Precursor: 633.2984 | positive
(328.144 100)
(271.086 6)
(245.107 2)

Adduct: [2M+Na]+
Formula: C16H20FN3O2
Fragments: 271.086 C13H13FN2NaO2+
Name: 3-cyclopropyl-1-[1-(2-fluoro-5-methylphenyl)-2-oxopiperidin-3-yl]urea
Smiles: Cc1ccc(F)c(N2CCCC(NC(=O)NC3CC3)C2=O)c1
Instrument: Bruker timsTOF Pro 2
Collision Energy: stepped 20/40/60 eV
Ccs: 243.2
